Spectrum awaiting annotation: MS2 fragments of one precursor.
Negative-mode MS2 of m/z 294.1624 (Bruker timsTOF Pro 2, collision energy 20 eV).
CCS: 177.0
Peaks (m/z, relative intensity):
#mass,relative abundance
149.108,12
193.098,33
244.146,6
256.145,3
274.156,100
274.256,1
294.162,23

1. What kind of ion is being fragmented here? [M-H]-
2. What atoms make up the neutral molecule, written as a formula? C15H22FN3O2
3. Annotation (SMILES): O=C(c1cc(C2CCCCC2)n[nH]1)N1CC(F)CC1CO
